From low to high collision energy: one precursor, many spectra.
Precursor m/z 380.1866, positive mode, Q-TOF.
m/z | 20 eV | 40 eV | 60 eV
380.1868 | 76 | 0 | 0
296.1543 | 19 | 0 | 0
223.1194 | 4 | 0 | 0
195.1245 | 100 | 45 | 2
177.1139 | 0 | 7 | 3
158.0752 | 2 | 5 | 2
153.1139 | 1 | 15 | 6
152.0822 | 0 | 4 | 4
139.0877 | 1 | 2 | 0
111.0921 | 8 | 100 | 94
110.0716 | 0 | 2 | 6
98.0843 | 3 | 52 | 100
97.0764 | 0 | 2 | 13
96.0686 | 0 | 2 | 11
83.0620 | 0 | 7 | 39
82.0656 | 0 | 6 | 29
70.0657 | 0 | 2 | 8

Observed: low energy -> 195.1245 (C9H15N4O+) base peak; high energy -> 98.0843 (C5H10N2+) base peak.
adduct	[M+H]+
fragments	296.1543 C13H22N5OS+, 195.1245 C9H15N4O+, 153.1139 C7H13N4+, 111.0921 C6H11N2+, 98.0843 C5H10N2+, 97.0764 C5H9N2+, 96.0686 C5H8N2+, 83.0620 C4H7N2+
formula	C16H25N7O2S
smiles	CCCCc1nnc(NC(=O)CN2CCN(Cc3noc(C)n3)CC2)s1
